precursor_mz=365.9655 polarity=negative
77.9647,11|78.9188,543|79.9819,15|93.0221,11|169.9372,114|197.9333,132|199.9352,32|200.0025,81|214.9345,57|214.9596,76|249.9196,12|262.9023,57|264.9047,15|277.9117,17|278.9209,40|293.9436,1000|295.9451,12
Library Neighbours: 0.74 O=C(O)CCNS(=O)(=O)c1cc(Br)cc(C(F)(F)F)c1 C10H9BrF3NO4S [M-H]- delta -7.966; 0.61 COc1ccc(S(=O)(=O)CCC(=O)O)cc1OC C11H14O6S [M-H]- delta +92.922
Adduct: [M-H]-
Formula: C11H14BrNO6S
Fragments: 293.9436 C8H9BrNO4S-, 278.9209 C7H6BrNO4S-, 262.9023 C7H4BrO4S-, 197.9333 C7H3BrO2-, 169.9372 C6H3BrO-, 78.9188 Br-
Smiles: COc1cc(S(=O)(=O)NCCC(=O)O)c(OC)cc1Br
Name: 3-(4-bromo-2,5-dimethoxybenzenesulfonamido)propanoic acid
Instrument: Bruker timsTOF Pro 2
Collision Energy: 40 eV
Ccs: 168.5
